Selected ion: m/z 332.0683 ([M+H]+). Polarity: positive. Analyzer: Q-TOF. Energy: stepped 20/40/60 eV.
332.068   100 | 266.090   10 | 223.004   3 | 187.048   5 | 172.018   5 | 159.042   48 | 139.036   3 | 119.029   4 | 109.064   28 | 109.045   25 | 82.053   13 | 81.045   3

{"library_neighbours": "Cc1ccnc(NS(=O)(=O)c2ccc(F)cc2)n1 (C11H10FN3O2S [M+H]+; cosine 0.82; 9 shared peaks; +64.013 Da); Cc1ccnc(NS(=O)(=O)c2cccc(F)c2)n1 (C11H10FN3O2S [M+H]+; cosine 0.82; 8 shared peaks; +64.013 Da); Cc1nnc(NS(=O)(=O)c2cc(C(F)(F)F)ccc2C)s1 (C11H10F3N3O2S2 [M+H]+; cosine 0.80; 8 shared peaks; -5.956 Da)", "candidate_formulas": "C12H11F2N3O6 (-1.7 ppm), C13H12F3N3O2S (+2.4 ppm), C10H13N5O6S (+7.2 ppm); 86 CHNOPSFCl formulas within 10 ppm", "formula": "C13H12F3N3O2S", "smiles": "Cc1ccnc(NS(=O)(=O)c2ccc(C(F)(F)F)cc2C)n1"}
